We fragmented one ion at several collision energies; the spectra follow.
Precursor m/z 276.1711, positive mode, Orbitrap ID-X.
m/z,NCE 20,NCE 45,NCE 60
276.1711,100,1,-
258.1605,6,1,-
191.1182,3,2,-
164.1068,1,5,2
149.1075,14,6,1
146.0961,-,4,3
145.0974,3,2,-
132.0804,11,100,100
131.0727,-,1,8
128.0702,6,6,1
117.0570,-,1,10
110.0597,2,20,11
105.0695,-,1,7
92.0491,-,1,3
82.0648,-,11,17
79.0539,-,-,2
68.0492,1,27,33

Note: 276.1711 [C15H22N3O2+] is the top peak at low CE, replaced by 132.0804 [C9H10N+] once the energy is high.
adduct	[M+H]+
fragments	149.1075 C9H13N2+, 132.0804 C9H10N+, 110.0597 C6H8NO+, 82.0648 C5H8N+, 68.0492 C4H6N+
formula	C15H21N3O2
smiles	O=C(CC1CNCC1O)NCc1cncc2c1CCC2
